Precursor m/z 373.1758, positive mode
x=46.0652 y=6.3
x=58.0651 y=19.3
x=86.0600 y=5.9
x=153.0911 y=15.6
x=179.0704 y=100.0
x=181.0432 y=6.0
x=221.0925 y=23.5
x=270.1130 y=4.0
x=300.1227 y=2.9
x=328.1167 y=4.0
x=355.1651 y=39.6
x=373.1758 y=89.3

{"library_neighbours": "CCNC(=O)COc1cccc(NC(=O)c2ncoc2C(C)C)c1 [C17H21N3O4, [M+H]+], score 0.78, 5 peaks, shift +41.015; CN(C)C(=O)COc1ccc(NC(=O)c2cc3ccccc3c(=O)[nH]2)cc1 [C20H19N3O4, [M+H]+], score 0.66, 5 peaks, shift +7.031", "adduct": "[M+H]+", "neutral_mass": "372.1685", "formula": "C20H24N2O5", "neutral_losses": "H2O (water) to 355.1651", "smiles": "COc1cc(C(=O)Nc2cccc(OCC(=O)N(C)C)c2)cc(OC)c1C", "instrument": "Orbitrap ID-X", "collision_energy": "20% (normalized)"}
